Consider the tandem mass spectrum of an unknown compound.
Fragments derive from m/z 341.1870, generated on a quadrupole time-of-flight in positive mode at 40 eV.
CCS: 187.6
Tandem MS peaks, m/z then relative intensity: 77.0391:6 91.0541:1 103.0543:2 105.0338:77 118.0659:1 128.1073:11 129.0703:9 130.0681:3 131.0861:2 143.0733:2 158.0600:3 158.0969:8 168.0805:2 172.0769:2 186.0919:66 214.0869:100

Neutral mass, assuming [M+H]+: 341.1870 - 1.0073 = 340.1797 Da.
Of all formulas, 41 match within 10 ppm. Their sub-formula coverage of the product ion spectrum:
C11H26FN6O3P +2.7 ppm, 65%
C20H24N2O3 +3.0 ppm, 96%
C11H29N6O2PS -3.8 ppm, 64%
C10H22F2N8O3 +4.2 ppm, 66%
C15H25ClN6O +5.5 ppm, 74%
Most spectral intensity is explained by C20H24N2O3; it sits at +3.0 ppm with RDBE 10.
Subformula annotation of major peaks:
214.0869 C13H12NO2+, loss of C7H13NO
186.0919 C12H12NO+, loss of C8H13NO2
158.0969 C11H12N+, loss of C9H13NO3
158.0600 C10H8NO+, loss of C10H17NO2
128.1073 C7H14NO+, loss of C13H11NO2
105.0338 C7H5O+, loss of C13H20N2O2
77.0391 C6H5+, loss of C14H20N2O3; phenyl
Substructures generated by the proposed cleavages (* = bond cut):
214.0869 *C(=O)CCCc1ncc(-c2ccccc2)o1
186.0919 *CCCc1ncc(-c2ccccc2)o1
158.0600 *Cc1ncc(-c2ccccc2)o1
128.1073 *N1CCOC2CCCC21
We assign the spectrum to 1-{octahydrocyclopenta[b][1,4]oxazin-4-yl}-4-(5-phenyl-1,3-oxazol-2-yl)butan-1-one, formula C20H24N2O3, SMILES O=C(CCCc1ncc(-c2ccccc2)o1)N1CCOC2CCCC21.
